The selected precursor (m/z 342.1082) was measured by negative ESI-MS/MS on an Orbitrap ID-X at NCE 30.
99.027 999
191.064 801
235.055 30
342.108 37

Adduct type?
[M-H]-
Formulas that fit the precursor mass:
C18H18FN3OS (0.0 ppm), C12H26ClN3O2S2 (-0.1 ppm), C11H22ClN3O7 (+2.5 ppm), C15H19F2N3O2S (-3.3 ppm), C12H20ClF6NO (+5.0 ppm); 35 CHNOPSFCl formulas within 5 ppm
Molecular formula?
C18H18FN3OS
What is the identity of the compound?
N-(3-FLUORO-4-METHYLPHENYL)-4-(PROPAN-2-YL)-2-(1H-PYRROL-1-YL)-1,3-THIAZOLE-5-CARBOXAMIDE
Predicted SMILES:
n1(-c2nc(C(C)C)c(C(=O)Nc3ccc(C)c(F)c3)s2)cccc1
